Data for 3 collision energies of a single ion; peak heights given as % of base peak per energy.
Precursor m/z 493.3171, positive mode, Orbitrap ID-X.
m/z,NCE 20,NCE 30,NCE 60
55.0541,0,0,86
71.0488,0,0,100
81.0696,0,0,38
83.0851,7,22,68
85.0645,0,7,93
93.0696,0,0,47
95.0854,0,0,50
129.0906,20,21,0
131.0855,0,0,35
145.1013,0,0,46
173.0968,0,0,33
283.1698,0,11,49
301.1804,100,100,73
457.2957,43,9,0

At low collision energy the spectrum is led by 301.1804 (C19H25O3+); at high energy, 71.0488 (C4H7O+) takes over.
Question: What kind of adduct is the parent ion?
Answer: [M+H-H2O]+
Question: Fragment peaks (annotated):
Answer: 457.2957 C28H41O5+, 301.1804 C19H25O3+, 283.1698 C19H23O2+, 173.0968 C12H13O+, 145.1013 C11H13+, 131.0855 C10H11+, 129.0906 C7H13O2+, 95.0854 C7H11+
Question: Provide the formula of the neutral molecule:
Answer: C28H46O8
Question: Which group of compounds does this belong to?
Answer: Bile acids, alcohols and derivatives
Question: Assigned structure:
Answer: CC(CC(O)C(C)(O)C1CCC2(O)C3=CC(=O)C4CC(O)C(O)CC4(C)C3CCC12C)C(C)(O)CO
Question: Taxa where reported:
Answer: Chenopodium quinoa
